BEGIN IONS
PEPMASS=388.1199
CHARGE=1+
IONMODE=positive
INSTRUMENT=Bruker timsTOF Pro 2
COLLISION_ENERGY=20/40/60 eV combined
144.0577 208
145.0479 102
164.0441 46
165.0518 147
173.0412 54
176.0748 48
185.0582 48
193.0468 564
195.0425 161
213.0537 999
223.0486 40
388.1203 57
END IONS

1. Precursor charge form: [M+H]+
2. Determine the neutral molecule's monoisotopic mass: 387.1116
3. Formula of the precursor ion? C18H21F3NO3S+
4. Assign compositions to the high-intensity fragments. 195.0425 C11H6F3+; 185.0582 C10H8F3+; 176.0748 C7H14NO2S+
5. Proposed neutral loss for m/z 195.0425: C7H15NO3S
6. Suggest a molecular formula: C18H20F3NO3S
7. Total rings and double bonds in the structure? 8
8. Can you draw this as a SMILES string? O=C(C1CC1c1ccccc1C(F)(F)F)N(C1CC1)C1CCS(=O)(=O)C1
